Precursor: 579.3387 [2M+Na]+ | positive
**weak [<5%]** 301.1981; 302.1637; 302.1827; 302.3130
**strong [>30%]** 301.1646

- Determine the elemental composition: C14H22N4O2
- Formula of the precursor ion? C28H44N8NaO4+
- Determine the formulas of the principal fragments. 301.1646 C14H22N4NaO2+
- Instrument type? Bruker timsTOF Pro 2
- Which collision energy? 40 eV
- Collision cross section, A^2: 260.6
